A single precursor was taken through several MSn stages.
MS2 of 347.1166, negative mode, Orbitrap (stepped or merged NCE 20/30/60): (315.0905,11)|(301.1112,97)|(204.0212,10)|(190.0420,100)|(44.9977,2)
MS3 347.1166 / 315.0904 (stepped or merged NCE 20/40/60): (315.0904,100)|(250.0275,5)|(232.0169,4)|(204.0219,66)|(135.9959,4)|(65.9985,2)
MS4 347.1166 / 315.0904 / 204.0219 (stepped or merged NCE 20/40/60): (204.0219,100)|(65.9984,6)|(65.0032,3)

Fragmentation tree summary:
C18H20ClN2O3-, minus CH4O gives C17H16ClN2O2-, minus C6H9NO gives C11H7ClNO-
adduct	[M+HCOO]-
formula	C17H19ClN2O
smiles	Cc1[nH]c(-c2ccc(Cl)cc2)cc1C(=O)NC1CCCC1
